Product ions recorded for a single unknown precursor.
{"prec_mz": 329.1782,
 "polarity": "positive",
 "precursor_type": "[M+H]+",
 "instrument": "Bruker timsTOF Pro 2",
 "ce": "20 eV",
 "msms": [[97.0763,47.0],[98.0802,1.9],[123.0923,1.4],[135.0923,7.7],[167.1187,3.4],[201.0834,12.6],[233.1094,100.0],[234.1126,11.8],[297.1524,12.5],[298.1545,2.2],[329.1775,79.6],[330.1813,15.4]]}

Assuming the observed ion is [M+H]+, M is 329.1782 - 1.0073 = 328.1709 Da.
Within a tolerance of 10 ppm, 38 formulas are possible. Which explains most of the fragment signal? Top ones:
C18H21FN4O +3.0 ppm, 85%
C8H19F3N10O +4.2 ppm, 82%
C10H25FN6O3S +5.0 ppm, 85%
Rather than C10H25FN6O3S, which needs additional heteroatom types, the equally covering C18H21FN4O is selected (+3.0 ppm, RDBE 10).
Observed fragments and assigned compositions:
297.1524 C17H18FN4+, loss of methanol (CH4O)
233.1094 C13H14FN2O+, loss of C5H8N2
201.0834 C12H10FN2+, loss of C6H12N2O
167.1187 C9H15N2O+, loss of C9H7FN2
97.0763 C5H9N2+, loss of C13H13FN2O
Candidate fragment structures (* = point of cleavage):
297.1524 *C1CC(c2nc(C)c(C)[nH]2)N(Cc2cccc(C#N)c2F)C1
233.1094 *C1CC(OC)CN1Cc1cccc(C#N)c1F
201.0834 *C1CC(*)N(Cc2cccc(C#N)c2F)C1
167.1187 *C(CC(*)c1nc(C)c(C)[nH]1)OC
The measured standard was 3-{[(2S,4R)-2-(4,5-dimethyl-1H-imidazol-2-yl)-4-methoxypyrrolidin-1-yl]methyl}-2-fluorobenzonitrile (C18H21FN4O), SMILES COC1CC(c2nc(C)c(C)[nH]2)N(Cc2cccc(C#N)c2F)C1.
